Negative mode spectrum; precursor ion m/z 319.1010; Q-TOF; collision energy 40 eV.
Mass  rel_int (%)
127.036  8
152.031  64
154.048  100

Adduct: [M-H]-
Candidate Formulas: C8H22FN4O4PS (-0.2 ppm), C15H14F2N4O2 (-0.6 ppm), C18H13FN4O (+2.9 ppm), C19H22Cl2 (-4.9 ppm), C15H17FN4OS (-7.6 ppm); 61 CHNOPSFCl formulas within 10 ppm
Formula: C15H14F2N4O2
Groups: amide, benzene ring, pyrazole, aryl fluoride
Smiles: c1c(F)cc2c(c1F)CCN2C(=O)C(=O)Nc1cc(C)n(C)n1
